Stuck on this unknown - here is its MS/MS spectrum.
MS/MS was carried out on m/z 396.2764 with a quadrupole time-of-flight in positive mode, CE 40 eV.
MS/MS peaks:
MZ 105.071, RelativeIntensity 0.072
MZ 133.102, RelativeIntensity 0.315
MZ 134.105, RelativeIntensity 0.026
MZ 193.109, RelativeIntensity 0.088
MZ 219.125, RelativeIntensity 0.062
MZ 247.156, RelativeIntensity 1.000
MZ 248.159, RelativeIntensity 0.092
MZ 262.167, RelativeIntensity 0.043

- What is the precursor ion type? [M+H]+
- what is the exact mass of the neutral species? 395.2685
- Ion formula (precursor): C23H34N5O+
- What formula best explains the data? C23H33N5O
- Detected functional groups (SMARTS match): secondary amine, aniline nitrogen, benzene ring, piperidine, morpholine, pyrimidine
- Structure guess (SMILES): CC(C)c1ccc(CNC2CCCN(c3cc(N4CCOCC4)ncn3)C2)cc1
- Putative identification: 1-[6-(morpholin-4-yl)pyrimidin-4-yl]-N-{[4-(propan-2-yl)phenyl]methyl}piperidin-3-amine
